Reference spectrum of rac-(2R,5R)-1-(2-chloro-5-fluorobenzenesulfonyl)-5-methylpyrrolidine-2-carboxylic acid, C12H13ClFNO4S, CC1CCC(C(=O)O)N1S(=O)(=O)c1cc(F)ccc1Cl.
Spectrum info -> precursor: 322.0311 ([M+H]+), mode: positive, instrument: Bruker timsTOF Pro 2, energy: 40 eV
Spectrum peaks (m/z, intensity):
**tall (> 30 %)** 128.991 [C6H3ClF+] 156.997 192.953 [C6H3ClFO2S+]
**medium (5–30 %)** 82.065 [C5H8N+] 144.986 276.026 [C11H12ClFNO2S+]
**short (≤ 5 %)** 67.041 [C4H5N+] 84.081 [C5H10N+] 108.984 [C6H2Cl+] 111.024
CCS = 157.4
